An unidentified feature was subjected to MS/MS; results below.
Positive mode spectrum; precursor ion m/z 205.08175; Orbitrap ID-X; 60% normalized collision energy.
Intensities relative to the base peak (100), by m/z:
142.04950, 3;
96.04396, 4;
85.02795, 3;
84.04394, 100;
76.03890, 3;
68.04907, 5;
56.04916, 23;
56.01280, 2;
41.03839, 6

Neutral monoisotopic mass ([M+H]+): 205.08175 - 1.0073 = 204.0745 Da
Formula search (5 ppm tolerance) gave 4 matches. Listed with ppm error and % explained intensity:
C7H12N2O5 -0.7 ppm, 100%
C13H10F2 -2.9 ppm, 4%
C8H16N2S2 -5.0 ppm, 23%
m/z 84.04394 is explained by C7H12N2O5 as C4H6NO+; no subformula of C8H16N2S2 matches it.
The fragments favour C7H12N2O5 (-0.7 ppm; RDBE 3).
The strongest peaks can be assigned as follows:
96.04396 C5H6NO+, loss of C2H7NO4
85.02795 C4H5O2+, loss of C3H8N2O3
84.04394 C4H6NO+, loss of C3H7NO4
68.04907 C4H6N+, loss of C3H7NO5
56.04916 C3H6N+, loss of C4H7NO5
41.03839 C3H5+, loss of C4H8N2O5
Biosynthetic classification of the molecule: Amino acids and Peptides / Small peptides
Name: gamma-Glu-Gly; Formula: C7H12N2O5; SMILES: NC(CCC(=O)NCC(=O)O)C(=O)O
